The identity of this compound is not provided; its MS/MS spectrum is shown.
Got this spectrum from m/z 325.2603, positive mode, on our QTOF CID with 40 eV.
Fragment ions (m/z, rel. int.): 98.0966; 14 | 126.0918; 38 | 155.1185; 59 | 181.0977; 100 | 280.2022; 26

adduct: [M+H]+
formula: C17H32N4O2
smiles: CN(C)CC1CCCCN1C(=O)CNC(=O)NC1CCCCC1
